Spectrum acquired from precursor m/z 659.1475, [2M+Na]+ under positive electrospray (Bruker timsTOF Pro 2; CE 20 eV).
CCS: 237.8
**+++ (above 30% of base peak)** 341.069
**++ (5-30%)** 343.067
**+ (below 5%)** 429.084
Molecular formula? C14H14N4O3S.
